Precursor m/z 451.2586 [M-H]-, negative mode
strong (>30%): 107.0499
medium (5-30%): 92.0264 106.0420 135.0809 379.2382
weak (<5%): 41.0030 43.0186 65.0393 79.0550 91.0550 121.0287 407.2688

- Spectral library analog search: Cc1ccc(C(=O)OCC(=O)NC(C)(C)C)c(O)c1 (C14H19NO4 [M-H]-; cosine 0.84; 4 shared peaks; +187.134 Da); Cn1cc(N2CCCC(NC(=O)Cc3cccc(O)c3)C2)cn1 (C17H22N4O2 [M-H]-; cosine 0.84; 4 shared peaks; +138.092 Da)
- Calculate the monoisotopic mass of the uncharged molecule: 452.2675
- Predicted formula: C27H36N2O4
- Which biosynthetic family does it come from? Terpenoids; Diterpenoids
- Which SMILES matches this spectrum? CCOc1cc(CC(=O)NC(CC(C)C)c2ccccc2N2CCCCC2)ccc1C(=O)O
- Name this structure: Repaglinide
- Which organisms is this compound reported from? Salvia regla
- Instrument: Orbitrap ID-X, MSn scans merged into one pseudo-MS2
- Which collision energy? stepped or merged NCE 20/30/40/60
